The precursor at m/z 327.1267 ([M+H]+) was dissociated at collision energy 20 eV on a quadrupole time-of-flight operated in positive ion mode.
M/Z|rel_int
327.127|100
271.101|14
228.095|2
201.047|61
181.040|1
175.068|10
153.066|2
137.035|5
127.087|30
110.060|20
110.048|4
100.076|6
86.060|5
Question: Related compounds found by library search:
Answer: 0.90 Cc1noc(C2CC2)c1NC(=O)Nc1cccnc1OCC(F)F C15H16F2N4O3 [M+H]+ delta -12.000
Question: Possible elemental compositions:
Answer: C14H16F2N4O3 (+1.2 ppm), C11H21Cl2FN6 (+1.7 ppm), C15H25Cl2FO2 (-6.6 ppm); 55 CHNOPSFCl formulas within 10 ppm
Question: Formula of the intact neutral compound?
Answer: C14H16F2N4O3
Question: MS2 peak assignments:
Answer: 271.101 C11H13F2N4O2+; 201.047 C8H7F2N2O2+; 175.068 C7H9F2N2O+; 127.087 C6H11N2O+; 110.060 C6H8NO+; 110.048 C5H6N2O+
Question: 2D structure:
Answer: CCc1onc(C)c1NC(=O)Nc1cccnc1OCC(F)F
